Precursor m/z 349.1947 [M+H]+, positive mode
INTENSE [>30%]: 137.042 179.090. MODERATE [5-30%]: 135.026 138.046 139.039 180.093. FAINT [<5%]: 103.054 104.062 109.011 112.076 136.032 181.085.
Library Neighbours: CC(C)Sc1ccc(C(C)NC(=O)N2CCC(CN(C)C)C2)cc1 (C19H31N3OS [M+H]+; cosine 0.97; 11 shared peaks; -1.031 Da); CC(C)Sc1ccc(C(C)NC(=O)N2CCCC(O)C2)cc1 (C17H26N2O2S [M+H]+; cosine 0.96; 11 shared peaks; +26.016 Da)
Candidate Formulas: C19H28N2O2S (+0.8 ppm), C19H25FN2O3 (+7.2 ppm), C16H29ClF4O (+9.0 ppm); 42 CHNOPSFCl formulas within 10 ppm
Formula: C19H28N2O2S
Name: 1-acetyl-N-{1-[4-(propan-2-ylsulfanyl)phenyl]ethyl}piperidine-4-carboxamide
Smiles: CC(=O)N1CCC(C(=O)NC(C)c2ccc(SC(C)C)cc2)CC1
Instrument: Bruker timsTOF Pro 2
Collision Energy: 40 eV
Ccs: 179.0
